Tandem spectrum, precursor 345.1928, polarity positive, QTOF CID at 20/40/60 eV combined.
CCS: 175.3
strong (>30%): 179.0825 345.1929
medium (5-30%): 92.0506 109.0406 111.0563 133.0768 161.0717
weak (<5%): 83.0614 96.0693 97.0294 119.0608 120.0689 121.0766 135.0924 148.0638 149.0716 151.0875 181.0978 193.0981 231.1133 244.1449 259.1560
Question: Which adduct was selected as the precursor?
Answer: [M+H]+
Question: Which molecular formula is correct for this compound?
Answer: C18H24N4O3
Question: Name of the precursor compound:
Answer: (2R,3R)-N-(2-methoxyethyl)-2-(1-methyl-1H-imidazol-2-yl)-N-[(pyridin-3-yl)methyl]oxolane-3-carboxamide
Question: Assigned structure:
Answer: O(C)CCN(Cc1cccnc1)C(=O)C1CCOC1c1nccn1C
